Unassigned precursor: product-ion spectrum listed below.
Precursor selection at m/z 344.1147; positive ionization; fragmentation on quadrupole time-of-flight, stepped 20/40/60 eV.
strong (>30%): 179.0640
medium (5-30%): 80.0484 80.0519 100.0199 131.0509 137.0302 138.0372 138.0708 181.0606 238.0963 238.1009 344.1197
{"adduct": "[M+Na]+", "formula": "C14H19N5O2S", "groups": "amide; tertiary amine; pyrrolidine; thiazole", "smiles": "CC(=O)NC1(c2nc(C)cs2)CCN(Cc2noc(C)n2)C1", "name": "N-{1-[(5-methyl-1,2,4-oxadiazol-3-yl)methyl]-3-(4-methyl-1,3-thiazol-2-yl)pyrrolidin-3-yl}acetamide"}
